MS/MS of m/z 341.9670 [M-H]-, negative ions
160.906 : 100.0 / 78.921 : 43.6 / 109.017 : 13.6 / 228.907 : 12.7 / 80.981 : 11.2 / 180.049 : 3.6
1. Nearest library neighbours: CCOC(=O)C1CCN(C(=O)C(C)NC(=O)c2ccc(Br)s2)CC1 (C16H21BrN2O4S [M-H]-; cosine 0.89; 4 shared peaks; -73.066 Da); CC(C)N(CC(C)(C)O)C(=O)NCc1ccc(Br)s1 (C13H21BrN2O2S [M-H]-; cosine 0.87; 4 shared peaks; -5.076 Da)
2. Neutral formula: C10H10BrN5O2S
3. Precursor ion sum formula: C10H9BrN5O2S-
4. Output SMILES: c1nc(NC(=O)c2ccc(Br)s2)nn1CC(=O)NC
5. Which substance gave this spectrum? 5-bromo-N-{1-[(methylcarbamoyl)methyl]-1H-1,2,4-triazol-3-yl}thiophene-2-carboxamide
6. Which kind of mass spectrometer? Bruker timsTOF Pro 2
7. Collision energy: 40 eV
8. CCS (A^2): 168.2
